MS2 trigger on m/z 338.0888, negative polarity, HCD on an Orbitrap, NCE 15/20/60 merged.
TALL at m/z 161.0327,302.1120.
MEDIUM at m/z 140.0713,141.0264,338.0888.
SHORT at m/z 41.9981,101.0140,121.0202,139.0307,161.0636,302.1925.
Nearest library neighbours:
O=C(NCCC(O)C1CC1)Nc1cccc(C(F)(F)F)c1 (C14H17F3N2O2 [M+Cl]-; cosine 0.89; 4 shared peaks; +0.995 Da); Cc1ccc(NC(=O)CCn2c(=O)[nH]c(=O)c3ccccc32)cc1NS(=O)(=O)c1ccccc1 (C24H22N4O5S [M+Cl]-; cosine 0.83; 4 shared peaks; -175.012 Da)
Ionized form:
[M+Cl]-
Formula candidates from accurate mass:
C13H16F3N3O2 (-0.2 ppm), C8H22FN5O2S2 (-1.6 ppm), C16H18FN3S (-3.8 ppm), C10H17F4N3O3 (-4.0 ppm); 17 CHNOPSFCl formulas within 5 ppm
What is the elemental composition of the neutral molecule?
C13H16F3N3O2
Degrees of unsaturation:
6
Elucidated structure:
O=C(Nc1ccc(C(F)(F)F)nc1)NC1(CO)CCCC1
Proposed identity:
3-[1-(hydroxymethyl)cyclopentyl]-1-[6-(trifluoromethyl)pyridin-3-yl]urea
